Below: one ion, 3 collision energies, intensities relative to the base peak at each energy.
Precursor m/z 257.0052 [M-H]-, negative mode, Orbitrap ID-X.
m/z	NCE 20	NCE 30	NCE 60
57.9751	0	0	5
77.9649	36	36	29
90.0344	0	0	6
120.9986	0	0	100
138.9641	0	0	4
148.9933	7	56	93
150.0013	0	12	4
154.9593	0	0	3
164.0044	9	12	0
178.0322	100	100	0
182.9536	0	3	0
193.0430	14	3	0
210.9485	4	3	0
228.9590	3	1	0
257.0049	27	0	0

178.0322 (C9H8NOS-) is most intense at low collision energy but is overtaken by 120.9986 (C6H3NS-) at high collision energy.
{"formula": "C9H10N2O3S2", "name": "ethoxzolamide", "smiles": "C(C)Oc1ccc2nc(S(N)(=O)=O)sc2c1"}
